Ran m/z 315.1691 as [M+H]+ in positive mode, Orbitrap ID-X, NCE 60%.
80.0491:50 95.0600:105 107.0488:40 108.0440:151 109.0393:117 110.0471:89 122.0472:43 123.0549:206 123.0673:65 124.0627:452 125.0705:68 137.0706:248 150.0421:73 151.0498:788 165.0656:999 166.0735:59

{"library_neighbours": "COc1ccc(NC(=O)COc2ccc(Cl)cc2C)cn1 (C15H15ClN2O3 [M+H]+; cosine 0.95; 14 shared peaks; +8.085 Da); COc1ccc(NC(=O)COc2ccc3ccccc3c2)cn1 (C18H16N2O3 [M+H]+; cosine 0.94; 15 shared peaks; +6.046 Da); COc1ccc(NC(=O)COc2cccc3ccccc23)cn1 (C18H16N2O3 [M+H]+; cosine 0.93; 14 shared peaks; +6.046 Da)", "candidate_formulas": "C13H23ClN6O (-1.2 ppm), C18H22N2O3 (-3.9 ppm), C9H24FN6O3P (-4.2 ppm); 18 CHNOPSFCl formulas within 5 ppm", "formula": "C18H22N2O3", "fragments": "165.0656 C8H9N2O2+; 151.0498 C7H7N2O2+; 137.0706 C7H9N2O+; 124.0627 C6H8N2O+; 123.0549 C6H7N2O+; 109.0393 C5H5N2O+; 108.0440 C6H6NO+; 95.0600 C5H7N2+", "groups": "amide, methoxy, benzene ring, pyridine", "smiles": "C(Oc1ccc(C(C)(C)C)cc1)C(=O)Nc1ccc(OC)nc1"}
